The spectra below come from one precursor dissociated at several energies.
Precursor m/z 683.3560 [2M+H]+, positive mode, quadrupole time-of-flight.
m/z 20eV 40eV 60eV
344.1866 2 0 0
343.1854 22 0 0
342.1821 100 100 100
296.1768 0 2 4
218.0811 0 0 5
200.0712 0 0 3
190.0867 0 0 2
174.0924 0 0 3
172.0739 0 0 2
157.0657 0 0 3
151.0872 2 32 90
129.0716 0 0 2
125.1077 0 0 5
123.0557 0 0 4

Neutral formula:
C19H23N3O3
Molecular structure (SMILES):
C(C)n1nc(C)c(C(=O)N2CCC(C(=O)O)(c3ccccc3)C2)c1C
